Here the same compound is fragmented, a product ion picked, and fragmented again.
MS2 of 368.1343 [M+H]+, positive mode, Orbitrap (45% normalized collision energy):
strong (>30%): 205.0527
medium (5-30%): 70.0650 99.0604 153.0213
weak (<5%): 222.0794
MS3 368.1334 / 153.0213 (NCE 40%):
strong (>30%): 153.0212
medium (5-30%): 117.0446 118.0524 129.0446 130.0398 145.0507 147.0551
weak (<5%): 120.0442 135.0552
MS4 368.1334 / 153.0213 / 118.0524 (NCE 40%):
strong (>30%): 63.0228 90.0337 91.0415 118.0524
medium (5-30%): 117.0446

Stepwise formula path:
C18H21ClF2N3O+, minus C11H15F2NO gives C7H6ClN2+, minus Cl gives C7H6N2+
Formula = C18H20ClF2N3O
Smiles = O=C(C1CCC(F)(F)CC1)N1CCCC1c1nc2ccc(Cl)cc2[nH]1
